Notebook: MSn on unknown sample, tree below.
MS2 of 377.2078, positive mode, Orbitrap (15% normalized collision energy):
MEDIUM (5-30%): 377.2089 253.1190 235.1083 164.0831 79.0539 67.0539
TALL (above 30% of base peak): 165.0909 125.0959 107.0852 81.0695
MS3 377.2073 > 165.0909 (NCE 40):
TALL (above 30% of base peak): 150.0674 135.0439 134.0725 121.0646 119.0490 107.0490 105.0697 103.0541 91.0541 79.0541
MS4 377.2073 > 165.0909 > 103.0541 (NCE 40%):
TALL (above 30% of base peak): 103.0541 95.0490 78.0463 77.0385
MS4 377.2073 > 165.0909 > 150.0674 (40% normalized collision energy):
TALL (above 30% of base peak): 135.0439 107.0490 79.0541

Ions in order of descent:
C20H29N2O5+ -(C10H16N2O3)-> C10H13O2+ -(C2H6O2)-> C8H7+
C20H29N2O5+ -(C10H16N2O3)-> C10H13O2+ -(CH3)-> C9H10O2+
{"adduct": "[M+H]+", "formula": "C20H28N2O5", "smiles": "COc1ccc(CCNC(=O)C(=O)NC2CC3(COC(C)C3)C2)cc1OC"}
